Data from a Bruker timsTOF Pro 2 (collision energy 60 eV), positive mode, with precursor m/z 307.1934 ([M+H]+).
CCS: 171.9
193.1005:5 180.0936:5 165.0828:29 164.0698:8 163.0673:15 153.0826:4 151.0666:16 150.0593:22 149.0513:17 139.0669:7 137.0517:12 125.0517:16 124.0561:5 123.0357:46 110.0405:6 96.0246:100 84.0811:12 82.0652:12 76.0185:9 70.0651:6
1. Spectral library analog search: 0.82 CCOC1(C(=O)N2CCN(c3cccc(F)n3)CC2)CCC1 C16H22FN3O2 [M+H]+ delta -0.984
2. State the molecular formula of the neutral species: C16H23FN4O
3. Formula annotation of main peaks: 165.0828 C9H10FN2+, 123.0357 C6H4FN2+, 96.0246 C5H3FN+
4. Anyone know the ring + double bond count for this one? 7
5. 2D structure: O=C(CN1CCCN(c2cncc(F)c2)CC1)N1CCCC1
6. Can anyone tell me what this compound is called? 2-[4-(5-fluoropyridin-3-yl)-1,4-diazepan-1-yl]-1-(pyrrolidin-1-yl)ethan-1-one
